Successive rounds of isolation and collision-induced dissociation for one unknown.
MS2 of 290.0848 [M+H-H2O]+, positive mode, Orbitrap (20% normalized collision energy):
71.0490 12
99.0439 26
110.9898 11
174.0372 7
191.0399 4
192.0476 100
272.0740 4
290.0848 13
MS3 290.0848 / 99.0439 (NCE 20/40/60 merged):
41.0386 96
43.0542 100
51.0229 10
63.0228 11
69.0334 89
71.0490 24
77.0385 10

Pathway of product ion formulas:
C15H16NO3S+, minus C10H9NOS gives C5H7O2+
What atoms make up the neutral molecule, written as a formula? C15H17NO4S
Inferred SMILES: O=C(NCC(O)c1ccc(-c2cccs2)o1)C1CCOC1
